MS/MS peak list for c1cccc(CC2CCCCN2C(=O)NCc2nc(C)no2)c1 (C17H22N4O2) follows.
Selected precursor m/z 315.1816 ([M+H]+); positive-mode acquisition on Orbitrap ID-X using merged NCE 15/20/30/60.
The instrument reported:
202.1227|100% <C13H16NO+>,91.0539|42% <C7H7+>,117.0696|12% <C9H9+>,184.1120|11% <C13H14N+>,84.0804|10% <C5H10N+>,315.1823|10% <C17H23N4O2+>,156.0804|10% <C11H10N+>,131.0853|3% <C10H11+>,204.1020|3%,129.0695|3% <C10H9+>,95.0601|3% <C5H7N2+>,70.0649|3% <C4H8N+>,233.1290|3%,146.0598|2% <C9H8NO+>
